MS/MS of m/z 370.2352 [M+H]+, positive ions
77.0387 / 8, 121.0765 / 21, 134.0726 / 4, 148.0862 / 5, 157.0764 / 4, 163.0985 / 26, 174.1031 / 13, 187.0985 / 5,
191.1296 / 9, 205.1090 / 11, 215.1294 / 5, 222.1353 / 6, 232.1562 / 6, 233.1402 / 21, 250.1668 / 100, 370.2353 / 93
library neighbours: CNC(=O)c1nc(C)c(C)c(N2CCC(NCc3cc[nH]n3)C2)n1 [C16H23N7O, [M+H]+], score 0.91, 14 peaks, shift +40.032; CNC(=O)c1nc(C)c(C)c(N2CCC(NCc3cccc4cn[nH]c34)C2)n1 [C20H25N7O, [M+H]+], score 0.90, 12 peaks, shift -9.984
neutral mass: 369.2277
candidate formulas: C19H27N7O (+0.6 ppm), C14H27F4N7 (+4.1 ppm), C18H31N3O5 (+4.2 ppm), C18H34F3NOS (-9.2 ppm); 36 CHNOPSFCl formulas within 10 ppm
formula: C19H27N7O
precursor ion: C19H28N7O+
groups: amide; secondary amine; pyrrolidine; pyrazole; pyrimidine
smiles: CNC(=O)c1nc(C)c(C)c(N2CCC(NCc3cc(C4CC4)[nH]n3)C2)n1
instrument: Bruker timsTOF Pro 2
collision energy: stepped 20/40/60 eV
ccs: 195.3
